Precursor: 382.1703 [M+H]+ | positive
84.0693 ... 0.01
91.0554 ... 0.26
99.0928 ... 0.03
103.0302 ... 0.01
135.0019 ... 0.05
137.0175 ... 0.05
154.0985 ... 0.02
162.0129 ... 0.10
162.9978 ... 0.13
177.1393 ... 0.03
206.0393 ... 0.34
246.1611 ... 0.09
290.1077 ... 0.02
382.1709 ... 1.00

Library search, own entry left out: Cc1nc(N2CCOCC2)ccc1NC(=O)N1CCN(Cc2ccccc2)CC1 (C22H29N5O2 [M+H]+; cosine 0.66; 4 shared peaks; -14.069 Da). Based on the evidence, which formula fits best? C20H23N5OS. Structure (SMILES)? O=C(NCCN1CCN(Cc2ccccc2)CC1)c1nc2cccnc2s1. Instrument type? Bruker timsTOF Pro 2. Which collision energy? stepped 20/40/60 eV. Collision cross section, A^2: 199.1.
